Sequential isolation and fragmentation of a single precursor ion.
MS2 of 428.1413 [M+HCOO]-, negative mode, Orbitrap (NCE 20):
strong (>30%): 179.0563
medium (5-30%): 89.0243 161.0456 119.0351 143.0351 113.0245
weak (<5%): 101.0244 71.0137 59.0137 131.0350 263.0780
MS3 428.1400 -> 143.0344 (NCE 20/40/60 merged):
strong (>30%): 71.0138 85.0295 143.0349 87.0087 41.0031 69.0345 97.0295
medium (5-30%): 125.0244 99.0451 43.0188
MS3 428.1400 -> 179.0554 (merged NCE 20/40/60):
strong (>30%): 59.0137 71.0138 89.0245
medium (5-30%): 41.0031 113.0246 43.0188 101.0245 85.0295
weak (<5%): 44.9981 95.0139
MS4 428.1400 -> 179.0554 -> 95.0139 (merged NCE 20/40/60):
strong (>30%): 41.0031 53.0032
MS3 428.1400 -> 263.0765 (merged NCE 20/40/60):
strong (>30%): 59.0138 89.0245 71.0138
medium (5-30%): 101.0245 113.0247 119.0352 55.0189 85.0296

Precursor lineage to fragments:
C15H26NO13- -(C9H19NO9)-> C6H7O4-
C15H26NO13- -(C9H15NO7)-> C6H11O6- -(CH8O4)-> C5H3O2-
C15H26NO13- -(C5H11NO5)-> C10H15O8-
Q: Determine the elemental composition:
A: C14H25NO11
Q: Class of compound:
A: Organic oxygen compounds / Organooxygen compounds
Q: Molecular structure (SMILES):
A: CC(=O)NC1C(O)OC(CO)C(OC2OC(CO)C(O)C(O)C2O)C1O
Q: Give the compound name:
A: N-acetyllactosamine
